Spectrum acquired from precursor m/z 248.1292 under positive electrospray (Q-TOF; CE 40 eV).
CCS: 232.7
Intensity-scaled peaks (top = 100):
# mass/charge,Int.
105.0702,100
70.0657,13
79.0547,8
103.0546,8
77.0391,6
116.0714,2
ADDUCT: [M+H]+
NEUTRAL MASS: 247.1208
PRECURSOR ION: C14H18NO3+
FRAGMENTS: 105.0702 C8H9+, 79.0547 C6H7+, 70.0657 C4H8N+
FORMULA: C14H17NO3
GROUPS: carboxylic acid, amide, benzene ring
SMILES: Cc1ccc(CC(=O)NC2(C(=O)O)CCC2)cc1
